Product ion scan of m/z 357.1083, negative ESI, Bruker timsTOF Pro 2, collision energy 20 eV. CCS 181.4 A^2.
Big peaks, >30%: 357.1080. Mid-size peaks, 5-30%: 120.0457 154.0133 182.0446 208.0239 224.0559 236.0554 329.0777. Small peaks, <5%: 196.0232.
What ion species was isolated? [M-H]-
Formula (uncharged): C19H19FN2O2S
Give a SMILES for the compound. O=C(CCNC(=O)c1ccccc1)NC1CCSc2c(F)cccc21
